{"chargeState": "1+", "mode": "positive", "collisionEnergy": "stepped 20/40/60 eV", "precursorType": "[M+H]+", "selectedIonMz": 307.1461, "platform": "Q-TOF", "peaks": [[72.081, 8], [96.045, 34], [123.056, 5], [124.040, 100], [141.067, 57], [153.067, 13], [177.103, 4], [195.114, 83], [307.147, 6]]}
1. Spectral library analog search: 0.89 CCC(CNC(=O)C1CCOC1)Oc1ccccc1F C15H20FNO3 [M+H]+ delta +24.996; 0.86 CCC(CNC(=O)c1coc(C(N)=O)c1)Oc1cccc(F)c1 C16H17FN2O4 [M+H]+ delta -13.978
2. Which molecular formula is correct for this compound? C16H19FN2O3
3. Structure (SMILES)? c1ccc(OC(CC)CNC(=O)Cc2cc(C)on2)cc1F
4. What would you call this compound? N-[2-(3-fluorophenoxy)butyl]-2-(5-methyl-1,2-oxazol-3-yl)acetamide
